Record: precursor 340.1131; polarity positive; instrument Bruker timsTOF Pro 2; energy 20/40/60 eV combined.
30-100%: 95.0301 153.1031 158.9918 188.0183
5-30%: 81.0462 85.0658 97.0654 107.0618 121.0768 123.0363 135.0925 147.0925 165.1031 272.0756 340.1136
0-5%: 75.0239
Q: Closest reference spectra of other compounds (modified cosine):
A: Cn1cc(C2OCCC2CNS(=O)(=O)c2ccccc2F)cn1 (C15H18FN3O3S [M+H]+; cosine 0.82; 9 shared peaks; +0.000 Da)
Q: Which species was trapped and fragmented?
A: [M+H]+
Q: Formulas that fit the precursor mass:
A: C15H18FN3O3S (+1.6 ppm), C12H22FN3O3S2 (-8.4 ppm), C11H14FN9OS (+9.5 ppm); 75 CHNOPSFCl formulas within 10 ppm
Q: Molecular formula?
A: C15H18FN3O3S
Q: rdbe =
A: 8
Q: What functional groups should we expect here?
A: sulfonamide, benzene ring, pyrazole, aryl fluoride
Q: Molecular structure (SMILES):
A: c1(F)ccccc1S(=O)(=O)NCC1CCCOC1c1cn[nH]c1
